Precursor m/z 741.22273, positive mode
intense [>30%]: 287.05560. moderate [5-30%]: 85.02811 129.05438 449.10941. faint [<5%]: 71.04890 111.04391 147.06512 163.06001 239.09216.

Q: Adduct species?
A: [M+H]+
Q: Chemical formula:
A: C33H40O19
Q: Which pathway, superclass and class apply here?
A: Shikimates and Phenylpropanoids; Flavonoids
Q: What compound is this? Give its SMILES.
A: CC1OC(OCC2OC(Oc3c(-c4ccc(O)cc4)oc4cc(O)cc(O)c4c3=O)C(OC3OC(C)C(O)C(O)C3O)C(O)C2O)C(O)C(O)C1O
Q: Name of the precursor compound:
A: Clitorin
Q: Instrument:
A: Orbitrap ID-X
Q: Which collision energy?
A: NCE 20%
